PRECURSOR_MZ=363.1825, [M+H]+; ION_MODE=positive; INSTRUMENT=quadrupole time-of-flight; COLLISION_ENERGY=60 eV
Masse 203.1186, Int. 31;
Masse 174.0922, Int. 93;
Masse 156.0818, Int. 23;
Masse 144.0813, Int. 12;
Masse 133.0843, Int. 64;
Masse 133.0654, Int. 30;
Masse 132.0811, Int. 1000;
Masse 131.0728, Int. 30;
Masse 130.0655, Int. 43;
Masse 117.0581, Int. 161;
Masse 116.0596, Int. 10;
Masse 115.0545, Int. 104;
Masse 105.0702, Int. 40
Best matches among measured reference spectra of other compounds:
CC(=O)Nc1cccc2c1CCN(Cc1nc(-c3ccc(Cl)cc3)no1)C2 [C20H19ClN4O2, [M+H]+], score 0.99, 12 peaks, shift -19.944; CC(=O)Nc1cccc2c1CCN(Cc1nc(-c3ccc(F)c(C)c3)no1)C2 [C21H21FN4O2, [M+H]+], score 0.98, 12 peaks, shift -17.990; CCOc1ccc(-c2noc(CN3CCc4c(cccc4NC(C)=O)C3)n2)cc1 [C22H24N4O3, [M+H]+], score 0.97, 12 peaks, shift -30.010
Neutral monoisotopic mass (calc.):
362.1743
Formulas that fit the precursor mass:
C19H27N2O3P (-1.9 ppm), C21H22N4O2 (+2.6 ppm), C11H20F2N10O2 (+3.7 ppm), C16H22F4N4O (+6.2 ppm), C18H26N4O2S (-6.7 ppm); 65 CHNOPSFCl formulas within 10 ppm
Candidate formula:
C21H22N4O2
Which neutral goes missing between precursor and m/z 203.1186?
C9H8N2O
What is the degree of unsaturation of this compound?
13
Structure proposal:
CC(=O)Nc1cccc2c1CCN(Cc1nc(-c3cccc(C)c3)no1)C2
